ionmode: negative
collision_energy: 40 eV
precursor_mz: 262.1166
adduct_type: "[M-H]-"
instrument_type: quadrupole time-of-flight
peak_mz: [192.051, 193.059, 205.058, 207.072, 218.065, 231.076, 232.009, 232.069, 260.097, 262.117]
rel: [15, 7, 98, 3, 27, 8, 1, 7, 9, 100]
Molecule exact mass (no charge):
263.1234
Formula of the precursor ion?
C14H14F2N3-
Write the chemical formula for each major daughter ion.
232.069 C12H8F2N3-; 231.076 C13H9F2N2-; 218.065 C12H8F2N2-; 205.058 C11H7F2N2-; 193.059 C10H7F2N2-; 192.051 C10H6F2N2-
Determine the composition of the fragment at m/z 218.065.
C12H8F2N2-
m/z 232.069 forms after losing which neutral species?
C2H6
Formula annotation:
C14H15F2N3
double_bond_equivalents:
8
Which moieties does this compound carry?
secondary amine; benzene ring; piperidine; imidazole; aryl fluoride
Q: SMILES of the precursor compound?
Fc1ccc(-c2cnc(C3CCNCC3)[nH]2)cc1F
